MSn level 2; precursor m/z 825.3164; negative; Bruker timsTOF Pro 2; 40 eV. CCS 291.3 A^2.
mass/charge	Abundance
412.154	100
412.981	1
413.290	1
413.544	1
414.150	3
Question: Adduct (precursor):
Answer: [2M-H]-
Question: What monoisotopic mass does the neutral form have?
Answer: 413.1619
Question: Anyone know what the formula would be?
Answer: C21H24ClN5O2
Question: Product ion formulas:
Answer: 412.154 C21H23ClN5O2-
